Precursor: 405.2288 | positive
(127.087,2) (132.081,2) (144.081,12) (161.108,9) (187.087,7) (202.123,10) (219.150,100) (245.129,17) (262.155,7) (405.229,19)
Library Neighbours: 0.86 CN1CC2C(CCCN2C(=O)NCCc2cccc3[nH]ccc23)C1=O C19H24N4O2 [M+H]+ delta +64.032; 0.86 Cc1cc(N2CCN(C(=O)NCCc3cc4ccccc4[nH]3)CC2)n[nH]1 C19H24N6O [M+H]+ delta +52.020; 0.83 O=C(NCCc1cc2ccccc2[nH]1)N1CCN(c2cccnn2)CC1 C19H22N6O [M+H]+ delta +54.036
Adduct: [M+H]+
Candidate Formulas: C13H33FN6O5S (-0.5 ppm), C24H28N4O2 (+0.7 ppm), C12H31F2N8O3P (-2.4 ppm), C15H35F2N4O2PS (+7.1 ppm); 78 CHNOPSFCl formulas within 10 ppm
Formula: C24H28N4O2
Precursor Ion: C24H29N4O2+
Fragments: 245.129 C14H17N2O2+; 219.150 C13H19N2O+; 144.081 C10H10N+
Rdbe: 13
Groups: amide, urea, benzene ring, indole, piperidine
Smiles: C(=O)(NCCc1cc2ccccc2[nH]1)NC1CCCN(C(=O)Cc2ccccc2)C1
Name: 3-[2-(1H-indol-2-yl)ethyl]-1-[1-(2-phenylacetyl)piperidin-3-yl]urea
Instrument: Bruker timsTOF Pro 2
Collision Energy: 20 eV
Ccs: 189.4
